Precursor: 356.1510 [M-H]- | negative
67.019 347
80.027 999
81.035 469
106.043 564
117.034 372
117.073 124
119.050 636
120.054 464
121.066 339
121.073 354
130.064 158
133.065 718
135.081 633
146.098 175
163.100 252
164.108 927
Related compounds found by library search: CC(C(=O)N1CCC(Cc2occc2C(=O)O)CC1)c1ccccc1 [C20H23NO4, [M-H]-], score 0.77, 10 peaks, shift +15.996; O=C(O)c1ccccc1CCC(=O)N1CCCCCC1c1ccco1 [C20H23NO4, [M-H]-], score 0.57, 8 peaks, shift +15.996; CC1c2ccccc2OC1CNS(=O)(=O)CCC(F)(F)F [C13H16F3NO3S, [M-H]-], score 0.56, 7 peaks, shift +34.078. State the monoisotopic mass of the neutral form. 357.1576. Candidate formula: C20H23NO5. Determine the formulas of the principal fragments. 164.108 C10H14NO-; 135.081 C9H11O-; 133.065 C9H9O-; 119.050 C8H7O-; 117.034 C8H5O-; 106.043 C7H6O-; 81.035 C5H5O-; 80.027 C5H4O-. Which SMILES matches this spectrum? c1cccc(C(OC)C(=O)N2CCC(Cc3occc3C(=O)O)CC2)c1. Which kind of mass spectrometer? Bruker timsTOF Pro 2. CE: 60 eV. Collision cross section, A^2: 187.9.
